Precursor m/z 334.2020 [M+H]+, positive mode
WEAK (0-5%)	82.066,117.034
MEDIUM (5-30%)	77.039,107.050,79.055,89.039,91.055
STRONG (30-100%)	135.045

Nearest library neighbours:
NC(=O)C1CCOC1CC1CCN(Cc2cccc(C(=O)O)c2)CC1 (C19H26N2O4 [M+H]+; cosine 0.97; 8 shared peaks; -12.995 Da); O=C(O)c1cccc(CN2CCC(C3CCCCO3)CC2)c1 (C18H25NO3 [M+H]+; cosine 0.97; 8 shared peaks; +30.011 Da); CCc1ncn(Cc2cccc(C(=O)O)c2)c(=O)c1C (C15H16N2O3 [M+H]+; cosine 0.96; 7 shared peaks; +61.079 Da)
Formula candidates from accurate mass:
C12H27N7O2S (+0.1 ppm), C19H27NO4 (+2.1 ppm), C14H27F4NO3 (+6.1 ppm); 20 CHNOPSFCl formulas within 10 ppm
What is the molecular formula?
C19H27NO4
Functional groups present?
carboxylic acid, tertiary amine, benzene ring, piperidine
What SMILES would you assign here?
c1c(CN2CCC(OCC3CCCCO3)CC2)cccc1C(=O)O
Which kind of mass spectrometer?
Bruker timsTOF Pro 2
Collision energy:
60 eV
Collision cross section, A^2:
187.8
